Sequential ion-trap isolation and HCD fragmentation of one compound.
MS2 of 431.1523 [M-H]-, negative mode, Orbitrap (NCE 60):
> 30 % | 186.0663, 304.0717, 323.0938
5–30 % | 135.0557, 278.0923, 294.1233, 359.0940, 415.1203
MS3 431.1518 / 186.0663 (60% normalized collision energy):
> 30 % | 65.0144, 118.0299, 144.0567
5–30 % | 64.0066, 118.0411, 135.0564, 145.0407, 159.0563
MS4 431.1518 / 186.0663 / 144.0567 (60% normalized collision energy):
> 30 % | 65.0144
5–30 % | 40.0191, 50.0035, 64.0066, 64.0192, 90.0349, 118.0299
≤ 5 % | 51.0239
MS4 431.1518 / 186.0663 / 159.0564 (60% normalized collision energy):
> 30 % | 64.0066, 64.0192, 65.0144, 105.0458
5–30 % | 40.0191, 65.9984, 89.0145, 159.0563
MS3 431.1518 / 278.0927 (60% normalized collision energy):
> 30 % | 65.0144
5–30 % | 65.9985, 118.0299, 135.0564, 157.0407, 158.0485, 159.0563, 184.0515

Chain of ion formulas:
C24H20FN4O3-, minus C14H12FNO2 gives C10H8N3O-, minus C2H2O gives C8H6N3-
C24H20FN4O3-, minus C14H12FNO2 gives C10H8N3O-, minus CHN gives C9H7N2O-
C24H20FN4O3-, minus C8H8FNO gives C16H12N3O2-
{"formula": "C24H21FN4O3", "smiles": "COc1ccc(C2C3=C(CCCC3=O)Nc3c(C(=O)Nc4ccc(F)cc4)cnn32)cc1", "name": "N-(4-FLUOROPHENYL)-9-(4-METHOXYPHENYL)-8-OXO-4H,5H,6H,7H,8H,9H-PYRAZOLO[3,2-B]QUINAZOLINE-3-CARBOXAMIDE"}
